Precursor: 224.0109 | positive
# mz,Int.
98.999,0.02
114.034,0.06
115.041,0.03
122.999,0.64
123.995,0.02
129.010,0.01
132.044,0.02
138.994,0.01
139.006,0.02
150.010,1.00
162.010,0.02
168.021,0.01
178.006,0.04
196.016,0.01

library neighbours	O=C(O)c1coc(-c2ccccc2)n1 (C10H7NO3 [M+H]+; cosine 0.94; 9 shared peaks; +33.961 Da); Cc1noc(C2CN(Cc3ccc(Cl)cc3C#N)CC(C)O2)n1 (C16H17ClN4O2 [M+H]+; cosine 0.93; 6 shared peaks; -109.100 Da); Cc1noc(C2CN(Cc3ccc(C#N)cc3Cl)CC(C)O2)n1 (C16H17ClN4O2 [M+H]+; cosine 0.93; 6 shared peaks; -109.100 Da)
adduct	[M+H]+
formula	C10H6ClNO3
neutral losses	CH2O2 (formic acid (or H2O + CO)) to 178.006
groups	carboxylic acid, benzene ring, aryl chloride
smiles	O=C(O)c1coc(-c2ccccc2Cl)n1
instrument	Orbitrap ID-X
collision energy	60% (normalized)
